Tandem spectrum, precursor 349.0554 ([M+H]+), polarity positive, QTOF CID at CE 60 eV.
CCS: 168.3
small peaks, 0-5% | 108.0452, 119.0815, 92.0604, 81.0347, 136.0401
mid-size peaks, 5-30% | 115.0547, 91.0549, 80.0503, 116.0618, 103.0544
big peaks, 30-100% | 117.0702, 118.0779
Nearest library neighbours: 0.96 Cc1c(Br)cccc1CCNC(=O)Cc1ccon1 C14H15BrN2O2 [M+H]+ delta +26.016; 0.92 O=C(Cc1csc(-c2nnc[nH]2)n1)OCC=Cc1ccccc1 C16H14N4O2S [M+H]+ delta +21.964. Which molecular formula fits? C16H17BrN2O2. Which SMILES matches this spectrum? Cc1c(Br)cccc1CCNC(=O)c1ocnc1C1CC1. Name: N-[2-(3-bromo-2-methylphenyl)ethyl]-4-cyclopropyl-1,3-oxazole-5-carboxamide.
